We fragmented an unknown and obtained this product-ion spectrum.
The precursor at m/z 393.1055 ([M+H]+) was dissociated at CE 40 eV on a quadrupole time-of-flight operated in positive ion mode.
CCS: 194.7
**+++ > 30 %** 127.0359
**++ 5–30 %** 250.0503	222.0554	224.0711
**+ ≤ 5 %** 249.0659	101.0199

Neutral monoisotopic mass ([M+H]+): 393.1055 - 1.0073 = 392.0982 Da
10 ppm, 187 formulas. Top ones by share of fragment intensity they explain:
C17H12N8O4 +0.2 ppm, 100%
C19H15F3N2O4 -0.4 ppm, 100%
C22H14F2N2O3 +2.5 ppm, 100%
Same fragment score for C22H14F2N2O3 and C17H12N8O4; reported formula C22H14F2N2O3 (error +2.5 ppm, RDBE 16).
Fragment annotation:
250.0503 C15H8NO3+, loss of C7H7F2N
249.0659 C15H9N2O2+, loss of C7H6F2O
224.0711 C14H10NO2+, loss of C8H5F2NO
222.0554 C14H8NO2+, loss of C8H7F2NO
127.0359 C7H5F2+, loss of C15H10N2O3
Pieces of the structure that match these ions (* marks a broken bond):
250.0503 *C(=O)c1cccc(N2C(=O)c3ccccc3C2=O)c1
224.0711 *c1cccc(N2C(=O)c3ccccc3C2=O)c1
222.0554 *c1cccc(N2C(=O)c3ccccc3C2=O)c1
127.0359 *Cc1cc(F)ccc1F
Verdict: O=C(NCc1cc(F)ccc1F)c1cccc(N2C(=O)c3ccccc3C2=O)c1 (formula C22H14F2N2O3).
